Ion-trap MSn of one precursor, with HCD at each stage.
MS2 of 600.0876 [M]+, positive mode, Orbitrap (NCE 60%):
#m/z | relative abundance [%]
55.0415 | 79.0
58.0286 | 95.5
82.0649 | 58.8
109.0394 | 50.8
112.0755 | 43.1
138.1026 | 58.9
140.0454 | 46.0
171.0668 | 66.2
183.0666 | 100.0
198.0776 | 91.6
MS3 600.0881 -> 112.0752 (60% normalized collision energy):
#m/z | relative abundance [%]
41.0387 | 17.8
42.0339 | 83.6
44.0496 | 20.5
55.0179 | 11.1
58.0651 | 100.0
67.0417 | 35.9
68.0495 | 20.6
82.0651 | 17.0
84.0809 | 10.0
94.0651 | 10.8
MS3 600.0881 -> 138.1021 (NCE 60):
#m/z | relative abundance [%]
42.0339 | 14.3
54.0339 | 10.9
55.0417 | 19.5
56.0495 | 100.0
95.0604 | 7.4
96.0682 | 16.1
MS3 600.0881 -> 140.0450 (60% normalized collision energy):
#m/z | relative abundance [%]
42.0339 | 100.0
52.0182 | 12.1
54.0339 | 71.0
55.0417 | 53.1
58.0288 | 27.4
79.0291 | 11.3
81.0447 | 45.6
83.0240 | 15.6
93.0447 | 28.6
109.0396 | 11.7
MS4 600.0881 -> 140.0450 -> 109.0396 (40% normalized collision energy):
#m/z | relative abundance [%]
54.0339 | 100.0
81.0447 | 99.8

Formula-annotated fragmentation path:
C24H24BrClN9O3+ -(C18H14BrClN8O2)-> C6H10NO+
C24H24BrClN9O3+ -(C17H12BrClN6O3)-> C7H12N3+
Formula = C24H24BrClN9O3+
Smiles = Cn1cnc([N+](=O)[O-])c1C[N+](C)(C)CC=CC(=O)Nc1cc2c(Nc3ccc(Cl)c(Br)c3)ncnc2cn1
Name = Tarloxotinib
